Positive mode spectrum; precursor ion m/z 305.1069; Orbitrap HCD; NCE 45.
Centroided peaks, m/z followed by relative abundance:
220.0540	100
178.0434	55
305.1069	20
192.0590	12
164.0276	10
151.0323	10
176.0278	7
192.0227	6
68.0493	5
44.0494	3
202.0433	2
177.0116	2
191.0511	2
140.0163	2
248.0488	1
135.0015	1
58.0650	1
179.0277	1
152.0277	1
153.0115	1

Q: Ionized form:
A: [M+H]+
Q: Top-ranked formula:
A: C14H16N4O2S
Q: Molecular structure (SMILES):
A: O=C(NC1CC1)C1CN(c2ncnc3sccc23)CCO1
